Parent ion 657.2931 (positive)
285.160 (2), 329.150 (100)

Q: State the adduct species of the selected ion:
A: [2M+H]+
Q: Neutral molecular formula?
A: C18H20N2O4
Q: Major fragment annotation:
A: 329.150 C18H21N2O4+
Q: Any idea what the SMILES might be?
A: Cc1ccc2oc(C(=O)N3C(C(=O)O)CC4CCCCC43)cc2n1
Q: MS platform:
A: Bruker timsTOF Pro 2
Q: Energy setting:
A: 40 eV
Q: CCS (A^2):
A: 246.4
